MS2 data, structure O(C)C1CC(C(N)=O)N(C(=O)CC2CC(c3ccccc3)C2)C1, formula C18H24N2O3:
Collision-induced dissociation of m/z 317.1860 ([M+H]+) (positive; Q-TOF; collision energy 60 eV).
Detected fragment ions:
68.0497: 100 = C4H6N+ / 91.0541: 78 = C7H7+ / 100.0766: 30 = C5H10NO+ / 117.0689: 3 = C9H9+ / 128.0622: 4 = C10H8+
Ion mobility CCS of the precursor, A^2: 174.3
